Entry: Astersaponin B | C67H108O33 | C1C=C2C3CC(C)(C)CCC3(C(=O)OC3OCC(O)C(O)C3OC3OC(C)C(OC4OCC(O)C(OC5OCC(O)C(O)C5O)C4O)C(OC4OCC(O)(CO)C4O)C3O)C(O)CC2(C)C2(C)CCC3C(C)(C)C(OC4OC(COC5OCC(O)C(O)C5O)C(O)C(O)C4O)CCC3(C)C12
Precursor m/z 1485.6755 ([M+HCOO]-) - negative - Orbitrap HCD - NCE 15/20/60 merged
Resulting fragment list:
Large (over 30%) | 71.0135 73.0291 85.0291 89.0243 113.0241 115.0396 131.0347
